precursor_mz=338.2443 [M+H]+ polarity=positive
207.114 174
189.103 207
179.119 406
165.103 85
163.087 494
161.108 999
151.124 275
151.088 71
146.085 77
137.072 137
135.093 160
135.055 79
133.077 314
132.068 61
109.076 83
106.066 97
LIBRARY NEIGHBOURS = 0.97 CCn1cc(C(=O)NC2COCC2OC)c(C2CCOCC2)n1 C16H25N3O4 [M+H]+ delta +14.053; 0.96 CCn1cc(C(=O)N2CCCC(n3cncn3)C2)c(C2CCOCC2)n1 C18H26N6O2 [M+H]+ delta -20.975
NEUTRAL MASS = 337.2365
CANDIDATE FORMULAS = C18H31N3O3 (+1.4 ppm), C16H33F2N3S (+2.1 ppm), C18H31F4N (-6.6 ppm), C15H35N3O3S (-8.6 ppm); 16 CHNOPSFCl formulas within 10 ppm
FORMULA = C18H31N3O3
SMILES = CCC(NC(=O)c1cn(CC)nc1C1CCOCC1)C(O)C(C)C
INSTRUMENT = Bruker timsTOF Pro 2
COLLISION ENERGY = 40 eV
CCS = 184.5
